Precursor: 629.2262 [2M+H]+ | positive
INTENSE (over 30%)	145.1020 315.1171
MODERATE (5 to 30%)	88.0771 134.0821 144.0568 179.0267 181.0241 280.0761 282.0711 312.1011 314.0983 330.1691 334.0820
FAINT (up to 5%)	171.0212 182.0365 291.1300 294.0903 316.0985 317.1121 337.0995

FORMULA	C17H18N2O2S
GROUPS	amide, benzene ring, thiophene
SMILES	Cc1ccccc1C(NC(=O)c1cc(C(N)=O)cs1)C1CC1
NAME	N2-[cyclopropyl(2-methylphenyl)methyl]thiophene-2,4-dicarboxamide
INSTRUMENT	Bruker timsTOF Pro 2
COLLISION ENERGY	40 eV
CCS	240.7
